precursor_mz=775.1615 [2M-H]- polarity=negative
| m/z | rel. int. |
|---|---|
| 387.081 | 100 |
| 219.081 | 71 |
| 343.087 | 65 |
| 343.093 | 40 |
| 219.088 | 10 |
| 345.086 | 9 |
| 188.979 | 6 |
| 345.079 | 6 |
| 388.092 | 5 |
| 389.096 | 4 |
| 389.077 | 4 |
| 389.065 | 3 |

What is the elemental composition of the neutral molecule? C16H21ClN2O5S
Interpreted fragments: 219.081 C8H15N2O3S-
DBE: 7
Moieties: carboxylic acid, tertiary amine, sulfonamide, benzene ring, piperidine, morpholine, aryl chloride
Structure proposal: Cc1c(C(=O)O)cc(Cl)cc1S(=O)(=O)N1CCC2OCCN(C)C2C1
Instrument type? Bruker timsTOF Pro 2
Collision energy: 40 eV
Collision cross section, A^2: 256.9
